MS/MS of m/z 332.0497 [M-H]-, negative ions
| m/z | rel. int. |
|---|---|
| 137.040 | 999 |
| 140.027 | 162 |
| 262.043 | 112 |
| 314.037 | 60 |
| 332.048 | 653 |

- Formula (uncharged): C17H13ClFNO3
- Which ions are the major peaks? 140.027 C7H7ClN-, 137.040 C8H6FO-
- How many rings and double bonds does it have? 11
- SMILES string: c1cc(C(O)=CC(=O)C(=O)Nc2cc(Cl)ccc2C)ccc1F
- So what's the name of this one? SEC inhibitor KL-2
- Which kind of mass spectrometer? Orbitrap ID-X
- Energy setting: 20% (normalized)
